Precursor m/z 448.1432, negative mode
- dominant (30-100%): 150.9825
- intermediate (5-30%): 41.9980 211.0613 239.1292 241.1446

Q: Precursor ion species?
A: [M-H]-
Q: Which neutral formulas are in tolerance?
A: C19H25F2NO9 (+1.6 ppm), C21H22F3N5OS (+1.7 ppm), C20H33Cl2N3S2 (+2.6 ppm); 110 CHNOPSFCl formulas within 5 ppm
Q: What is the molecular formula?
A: C21H22F3N5OS
Q: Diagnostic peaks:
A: 41.9980 = cyanate
Q: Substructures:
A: amide; pyridine; pyrrolidine; thiophene; trifluoromethyl
Q: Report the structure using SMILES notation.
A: O=C(c1ccc(C(F)(F)F)s1)N1CCC2(C1)Nc1cccnc1N=C2NC1CCCC1
Q: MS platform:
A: Orbitrap ID-X
Q: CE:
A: 60% (normalized)
